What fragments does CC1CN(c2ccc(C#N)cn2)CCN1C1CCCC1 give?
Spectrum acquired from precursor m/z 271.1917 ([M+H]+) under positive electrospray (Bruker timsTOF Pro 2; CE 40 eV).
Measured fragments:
103.030 (15, C6H3N2+), 119.061 (8, C7H7N2+), 120.057 (7, C6H6N3+), 144.056 (8, C8H6N3+), 146.072 (100, C8H8N3+), 160.088 (27, C9H10N3+), 186.103 (65, C11H12N3+), 203.130 (6, C11H15N4+)
Collision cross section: 170.4
